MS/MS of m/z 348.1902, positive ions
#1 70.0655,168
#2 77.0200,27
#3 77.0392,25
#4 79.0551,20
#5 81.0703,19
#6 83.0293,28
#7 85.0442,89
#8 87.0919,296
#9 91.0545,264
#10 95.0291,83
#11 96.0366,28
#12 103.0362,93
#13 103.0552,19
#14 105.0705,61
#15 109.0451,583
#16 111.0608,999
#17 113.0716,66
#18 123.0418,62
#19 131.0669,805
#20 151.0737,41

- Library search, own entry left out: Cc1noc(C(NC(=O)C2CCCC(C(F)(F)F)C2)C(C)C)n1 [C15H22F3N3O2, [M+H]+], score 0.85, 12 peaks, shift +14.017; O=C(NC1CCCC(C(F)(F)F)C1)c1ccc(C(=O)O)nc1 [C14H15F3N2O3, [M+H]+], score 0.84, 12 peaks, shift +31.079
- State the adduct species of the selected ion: [M+H]+
- Suggest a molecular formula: C16H24F3N3O2
- Assign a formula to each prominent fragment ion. 131.0669 C7H9F2+, 111.0608 C7H8F+, 109.0451 C7H6F+
- Resolved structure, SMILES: O=C(NC1CC1)NC1CCN(C(=O)C2CCCC(C(F)(F)F)C2)C1
- Instrument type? Bruker timsTOF Pro 2
- Energy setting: 60 eV
- CCS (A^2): 180.3
